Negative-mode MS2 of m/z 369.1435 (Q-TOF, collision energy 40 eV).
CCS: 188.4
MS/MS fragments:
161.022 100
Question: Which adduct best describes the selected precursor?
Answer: [M-H]-
Question: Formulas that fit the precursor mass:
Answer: C18H21F3N2O3 (+0.9 ppm), C15H25F3N2O3S (-8.2 ppm), C15H25ClF2N2O4 (+10.0 ppm); 86 CHNOPSFCl formulas within 10 ppm
Question: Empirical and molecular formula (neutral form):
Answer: C18H21F3N2O3
Question: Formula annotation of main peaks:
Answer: 161.022 C7H4F3O-
Question: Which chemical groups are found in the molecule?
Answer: amide, benzene ring, piperidine, trifluoromethyl
Question: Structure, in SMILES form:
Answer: O=C(COc1ccccc1C(F)(F)F)NC1CCN(C(=O)C2CC2)CC1
Question: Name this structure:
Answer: N-(1-cyclopropanecarbonylpiperidin-4-yl)-2-[2-(trifluoromethyl)phenoxy]acetamide
